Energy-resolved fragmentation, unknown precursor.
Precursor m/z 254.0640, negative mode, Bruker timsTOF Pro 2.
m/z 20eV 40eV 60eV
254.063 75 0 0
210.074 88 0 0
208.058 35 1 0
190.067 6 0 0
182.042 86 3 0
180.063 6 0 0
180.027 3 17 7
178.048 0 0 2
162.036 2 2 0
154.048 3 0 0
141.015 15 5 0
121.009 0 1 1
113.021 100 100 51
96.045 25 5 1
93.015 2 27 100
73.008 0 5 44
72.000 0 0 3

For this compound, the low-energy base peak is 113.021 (C6H3F2-) and the high-energy base peak is 93.015 (C6H2F-).
- Adduct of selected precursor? [M-H]-
- Give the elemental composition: C12H11F2NO3
- Annotation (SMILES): O=C(O)C1CCCN1C(=O)c1ccc(F)c(F)c1
